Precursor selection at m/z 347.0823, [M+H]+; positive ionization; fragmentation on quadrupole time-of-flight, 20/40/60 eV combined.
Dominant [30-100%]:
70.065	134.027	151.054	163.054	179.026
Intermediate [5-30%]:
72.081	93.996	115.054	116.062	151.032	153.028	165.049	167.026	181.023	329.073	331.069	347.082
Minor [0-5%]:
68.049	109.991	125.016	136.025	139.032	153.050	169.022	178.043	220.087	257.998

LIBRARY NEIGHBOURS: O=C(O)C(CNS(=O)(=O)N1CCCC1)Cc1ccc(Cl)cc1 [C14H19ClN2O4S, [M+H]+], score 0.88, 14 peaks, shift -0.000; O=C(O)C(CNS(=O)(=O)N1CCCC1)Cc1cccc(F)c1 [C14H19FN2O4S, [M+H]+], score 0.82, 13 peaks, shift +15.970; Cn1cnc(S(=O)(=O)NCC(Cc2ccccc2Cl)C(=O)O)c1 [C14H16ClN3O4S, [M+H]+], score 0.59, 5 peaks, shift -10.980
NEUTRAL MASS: 346.0754
FORMULA: C14H19ClN2O4S
GROUPS: carboxylic acid, sulfonamide, benzene ring, pyrrolidine, aryl chloride
SMILES: O=C(O)C(CNS(=O)(=O)N1CCCC1)Cc1cccc(Cl)c1
NAME: 2-[(3-chlorophenyl)methyl]-3-[(pyrrolidine-1-sulfonyl)amino]propanoic acid
